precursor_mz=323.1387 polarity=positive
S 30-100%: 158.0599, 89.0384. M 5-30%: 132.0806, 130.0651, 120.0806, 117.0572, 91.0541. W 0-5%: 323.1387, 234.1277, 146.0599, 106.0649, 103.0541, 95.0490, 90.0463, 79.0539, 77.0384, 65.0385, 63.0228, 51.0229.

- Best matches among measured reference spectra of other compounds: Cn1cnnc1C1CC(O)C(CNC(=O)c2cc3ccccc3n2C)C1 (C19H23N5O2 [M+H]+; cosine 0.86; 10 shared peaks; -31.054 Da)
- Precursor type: [M+H]+
- What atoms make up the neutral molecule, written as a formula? C19H18N2O3
- Diagnostic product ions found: 120.0806 = phenylalanine immonium, 91.0541 = benzyl/tropylium, 77.0384 = phenyl
- Compound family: Organic acids and derivatives > Carboxylic acids and derivatives
- Compound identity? EiM08-36801
- Tentative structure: O=C(NC(Cc1ccccc1)C(=O)O)c1cc2ccccc2n1C
- Which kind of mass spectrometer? Orbitrap ID-X, MSn scans merged into one pseudo-MS2
- Collision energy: merged NCE 15/20/40/60
